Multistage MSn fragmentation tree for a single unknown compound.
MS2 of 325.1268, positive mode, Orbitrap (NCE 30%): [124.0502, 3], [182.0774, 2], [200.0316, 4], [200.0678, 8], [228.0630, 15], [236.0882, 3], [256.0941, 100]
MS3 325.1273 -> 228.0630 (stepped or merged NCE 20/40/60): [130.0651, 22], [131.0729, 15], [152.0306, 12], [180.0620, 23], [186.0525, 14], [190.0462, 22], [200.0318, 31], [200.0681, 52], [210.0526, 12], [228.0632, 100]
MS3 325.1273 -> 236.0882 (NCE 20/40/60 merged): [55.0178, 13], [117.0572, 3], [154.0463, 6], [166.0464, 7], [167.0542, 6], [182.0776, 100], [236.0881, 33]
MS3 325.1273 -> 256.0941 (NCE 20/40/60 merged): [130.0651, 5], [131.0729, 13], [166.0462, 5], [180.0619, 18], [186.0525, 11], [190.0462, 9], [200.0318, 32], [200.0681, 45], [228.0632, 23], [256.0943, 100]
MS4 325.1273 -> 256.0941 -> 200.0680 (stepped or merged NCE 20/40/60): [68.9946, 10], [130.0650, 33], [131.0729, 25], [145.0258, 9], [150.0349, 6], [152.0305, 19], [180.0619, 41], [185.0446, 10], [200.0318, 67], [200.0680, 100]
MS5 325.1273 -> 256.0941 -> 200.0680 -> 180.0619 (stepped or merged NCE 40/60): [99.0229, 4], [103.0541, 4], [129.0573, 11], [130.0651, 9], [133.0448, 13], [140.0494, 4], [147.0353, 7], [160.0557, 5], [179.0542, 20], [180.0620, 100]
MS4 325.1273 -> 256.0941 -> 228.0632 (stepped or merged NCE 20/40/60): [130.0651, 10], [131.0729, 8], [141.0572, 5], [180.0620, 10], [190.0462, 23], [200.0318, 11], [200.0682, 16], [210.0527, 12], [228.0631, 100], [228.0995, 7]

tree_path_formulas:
C15H16F3N4O+ -(C4H7N3)-> C11H9F3NO+
C15H16F3N4O+ -(C2H4FN3)-> C13H12F2NO+
C15H16F3N4O+ -(C2H3N3)-> C13H13F3NO+ -(C3H4O)-> C10H9F3N+ -(FH)-> C10H8F2N+
C15H16F3N4O+ -(C2H3N3)-> C13H13F3NO+ -(C2H4)-> C11H9F3NO+
Which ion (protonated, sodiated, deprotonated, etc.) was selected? [M+H]+
Best-fit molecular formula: C15H15F3N4O
Proposed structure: n1nccn1CCC(=O)N1CCCc2cc(C(F)(F)F)ccc21
